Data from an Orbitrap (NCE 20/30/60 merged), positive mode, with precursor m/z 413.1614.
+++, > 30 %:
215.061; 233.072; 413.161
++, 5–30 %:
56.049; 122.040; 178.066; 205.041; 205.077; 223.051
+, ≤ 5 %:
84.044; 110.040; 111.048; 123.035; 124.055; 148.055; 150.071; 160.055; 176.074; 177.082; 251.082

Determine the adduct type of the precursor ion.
[M+H]+
Molecular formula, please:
C21H21FN4O4
Assigned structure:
CCOc1cn(-c2ccc(F)cc2)nc1C(=O)N1CCN(C(=O)c2ccco2)CC1
